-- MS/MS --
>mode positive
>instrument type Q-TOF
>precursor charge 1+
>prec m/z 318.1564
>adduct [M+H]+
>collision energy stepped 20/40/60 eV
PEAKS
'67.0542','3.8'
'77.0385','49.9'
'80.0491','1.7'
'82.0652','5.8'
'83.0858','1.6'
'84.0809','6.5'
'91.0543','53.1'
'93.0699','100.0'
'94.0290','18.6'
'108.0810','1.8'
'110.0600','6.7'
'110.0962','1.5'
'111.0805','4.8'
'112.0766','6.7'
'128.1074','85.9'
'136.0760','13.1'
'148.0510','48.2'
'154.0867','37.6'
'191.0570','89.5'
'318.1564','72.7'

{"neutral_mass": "317.1488", "formula": "C15H19N5O3", "precursor_ion": "C15H20N5O3+", "groups": "alcohol, urea, piperidine, pyrrolidine, furan", "smiles": "O=C(NCc1nc(-c2ccco2)n[nH]1)N1C2CCC1CC(O)C2"}
